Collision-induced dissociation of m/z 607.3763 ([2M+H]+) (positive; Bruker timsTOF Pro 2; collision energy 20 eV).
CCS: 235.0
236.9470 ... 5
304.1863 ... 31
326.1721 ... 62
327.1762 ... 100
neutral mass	303.1834
formula	C18H25NO3
rdbe	7
